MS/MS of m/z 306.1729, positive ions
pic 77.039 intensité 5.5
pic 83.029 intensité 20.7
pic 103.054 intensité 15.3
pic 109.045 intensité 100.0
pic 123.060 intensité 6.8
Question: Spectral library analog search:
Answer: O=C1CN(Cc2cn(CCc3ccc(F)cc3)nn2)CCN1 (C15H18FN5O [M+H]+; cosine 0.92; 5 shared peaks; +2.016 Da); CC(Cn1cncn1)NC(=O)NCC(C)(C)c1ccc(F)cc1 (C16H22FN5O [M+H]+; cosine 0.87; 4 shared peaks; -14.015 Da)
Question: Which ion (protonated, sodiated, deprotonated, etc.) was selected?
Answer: [M+H]+
Question: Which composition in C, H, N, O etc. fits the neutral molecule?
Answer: C15H20FN5O
Question: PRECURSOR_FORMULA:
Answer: C15H21FN5O+
Question: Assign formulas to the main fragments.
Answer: 123.060 C8H8F+; 109.045 C7H6F+; 103.054 C8H7+
Question: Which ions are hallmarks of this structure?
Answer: 109.045 = fluorobenzyl
Question: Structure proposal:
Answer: CC(C)(C)CC(NC(=O)Cn1cnnn1)c1ccc(F)cc1
Question: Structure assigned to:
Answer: N-[1-(4-fluorophenyl)-3,3-dimethylbutyl]-2-(1H-1,2,3,4-tetrazol-1-yl)acetamide
Question: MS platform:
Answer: Bruker timsTOF Pro 2
Question: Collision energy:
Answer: 60 eV
Question: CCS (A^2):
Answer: 183.4
